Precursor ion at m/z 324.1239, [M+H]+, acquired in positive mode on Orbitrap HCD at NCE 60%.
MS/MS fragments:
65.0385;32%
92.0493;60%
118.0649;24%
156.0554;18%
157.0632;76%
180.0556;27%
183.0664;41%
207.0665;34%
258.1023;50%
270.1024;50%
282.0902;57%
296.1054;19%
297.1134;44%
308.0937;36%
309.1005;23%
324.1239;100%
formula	C20H13N5
smiles	c1cc(-c2c(C#N)c(N)n3c(nc4ccccc43)c2C#N)ccc1C
name	iFSP1
